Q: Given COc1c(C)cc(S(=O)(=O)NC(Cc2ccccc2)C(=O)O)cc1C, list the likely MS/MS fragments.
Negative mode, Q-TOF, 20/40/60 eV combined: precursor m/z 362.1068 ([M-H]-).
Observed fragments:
tall: m/z 199.0424 [C9H11O3S-]	362.1067 [C18H20NO5S-]
medium: m/z 184.0198	136.0530	214.0540 [C9H12NO3S-]	120.0587 [C8H8O-]	135.0820 [C9H11O-]	135.0690 [C8H9NO-]
short: m/z 147.0451 [C9H7O2-]
